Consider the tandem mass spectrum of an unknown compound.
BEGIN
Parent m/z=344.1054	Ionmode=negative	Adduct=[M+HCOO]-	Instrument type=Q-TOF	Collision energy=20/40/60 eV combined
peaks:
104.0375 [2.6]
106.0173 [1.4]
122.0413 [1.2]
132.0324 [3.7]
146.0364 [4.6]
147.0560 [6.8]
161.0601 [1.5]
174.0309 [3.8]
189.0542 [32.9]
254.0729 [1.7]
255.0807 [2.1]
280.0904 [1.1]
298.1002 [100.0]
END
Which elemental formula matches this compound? C16H14FN3O2
Which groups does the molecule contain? amide; benzene ring; furan; pyrazole; aryl fluoride
What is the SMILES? Cn1cc(C(=O)NCc2cccc(F)c2)c(-c2ccoc2)n1
What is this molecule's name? N-[(3-fluorophenyl)methyl]-3-(furan-3-yl)-1-methyl-1H-pyrazole-4-carboxamide
